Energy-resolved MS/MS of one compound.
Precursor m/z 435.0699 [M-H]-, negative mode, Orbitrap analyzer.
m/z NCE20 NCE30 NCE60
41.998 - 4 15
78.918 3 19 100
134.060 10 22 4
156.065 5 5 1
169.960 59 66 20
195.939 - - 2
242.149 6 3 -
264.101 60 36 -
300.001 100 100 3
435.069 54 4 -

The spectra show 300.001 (C15H11BrNO-) as the strongest signal at low energy, with 78.918 (Br-) taking its place at high energy.
1. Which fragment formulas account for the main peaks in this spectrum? 300.001 C15H11BrNO-, 264.101 C17H14NO2-, 169.960 C6H5BrN-, 134.060 C8H8NO-, 78.918 Br-, 41.998 CNO-
2. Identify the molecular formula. C23H21BrN2O2
3. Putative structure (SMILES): Cc1ccc(C(=O)NC(Cc2ccccc2)C(=O)Nc2ccc(Br)cc2)cc1
